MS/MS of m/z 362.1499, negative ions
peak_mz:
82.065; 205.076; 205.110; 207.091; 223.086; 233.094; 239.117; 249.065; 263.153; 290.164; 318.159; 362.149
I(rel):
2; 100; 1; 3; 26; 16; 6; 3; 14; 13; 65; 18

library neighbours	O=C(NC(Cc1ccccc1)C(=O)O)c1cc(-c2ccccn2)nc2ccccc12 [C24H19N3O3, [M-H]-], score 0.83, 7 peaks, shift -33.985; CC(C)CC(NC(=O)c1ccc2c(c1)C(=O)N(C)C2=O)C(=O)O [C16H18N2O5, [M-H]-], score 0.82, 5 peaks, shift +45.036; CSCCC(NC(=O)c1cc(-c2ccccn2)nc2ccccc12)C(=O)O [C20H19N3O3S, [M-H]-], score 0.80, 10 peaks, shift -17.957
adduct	[M-H]-
neutral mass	363.1583
formula	C21H21N3O3
fragments	318.159 C20H20N3O-; 223.086 C14H11N2O-; 205.076 C14H9N2-
neutral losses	CO2 (carbon dioxide) to 318.159
smiles	CC(C)CC(NC(=O)c1cc(-c2ccccn2)nc2ccccc12)C(=O)O
instrument	Orbitrap ID-X
collision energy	NCE 20%
